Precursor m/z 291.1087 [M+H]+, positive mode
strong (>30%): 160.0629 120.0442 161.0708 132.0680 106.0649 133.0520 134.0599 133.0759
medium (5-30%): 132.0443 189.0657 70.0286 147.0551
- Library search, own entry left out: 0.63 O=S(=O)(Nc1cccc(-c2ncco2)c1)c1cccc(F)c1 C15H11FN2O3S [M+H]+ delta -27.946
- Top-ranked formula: C13H14N4O4
- RDB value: 9
- Connectivity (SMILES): CCOc1ccccc1NC(=O)c1cn(CC(=O)O)nn1
- Instrument: Orbitrap ID-X
- CE: 60% (normalized)
